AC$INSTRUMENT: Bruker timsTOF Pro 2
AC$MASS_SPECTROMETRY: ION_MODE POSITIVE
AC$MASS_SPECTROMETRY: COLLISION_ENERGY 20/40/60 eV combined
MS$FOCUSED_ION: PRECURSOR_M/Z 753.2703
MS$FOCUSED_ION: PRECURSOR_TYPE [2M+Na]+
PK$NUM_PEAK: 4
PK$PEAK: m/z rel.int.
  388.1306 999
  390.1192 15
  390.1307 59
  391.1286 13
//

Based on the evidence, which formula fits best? C17H23N3O4S.
